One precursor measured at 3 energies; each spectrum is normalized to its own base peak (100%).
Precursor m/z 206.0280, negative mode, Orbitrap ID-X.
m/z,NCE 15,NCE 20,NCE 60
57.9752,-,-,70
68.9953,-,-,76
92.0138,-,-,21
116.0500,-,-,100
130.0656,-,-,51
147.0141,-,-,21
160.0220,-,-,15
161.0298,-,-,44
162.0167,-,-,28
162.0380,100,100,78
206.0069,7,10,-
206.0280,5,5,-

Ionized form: [M-H]-. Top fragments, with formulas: 162.0380 C9H8NS-, 161.0298 C9H7NS-, 160.0220 C9H6NS-, 147.0141 C8H5NS-. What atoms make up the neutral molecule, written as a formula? C10H9NO2S. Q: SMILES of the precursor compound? Cc1ccc2c(C)c(C(=O)O)sc2n1.
